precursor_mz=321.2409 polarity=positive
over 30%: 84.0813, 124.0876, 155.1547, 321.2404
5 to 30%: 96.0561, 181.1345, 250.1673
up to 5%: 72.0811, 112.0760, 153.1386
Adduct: [M+H]+
Formula: C16H28N6O
Smiles: CCn1nc(C)c(CNC(=O)N2CCCC2CN2CCCC2)n1
Instrument: Bruker timsTOF Pro 2
Collision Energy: stepped 20/40/60 eV
Ccs: 182.5
